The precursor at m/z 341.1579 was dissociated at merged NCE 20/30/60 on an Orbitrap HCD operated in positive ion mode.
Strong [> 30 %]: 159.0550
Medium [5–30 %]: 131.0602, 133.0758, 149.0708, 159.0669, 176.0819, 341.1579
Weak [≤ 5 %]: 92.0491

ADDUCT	[M+H]+
FORMULA	C16H19F3N4O
GROUPS	amide, tertiary amine, benzene ring, piperidine, imidazole, trifluoromethyl
SMILES	Cn1cnc2cc(C(=O)NC3CCN(CC(F)(F)F)CC3)ccc21
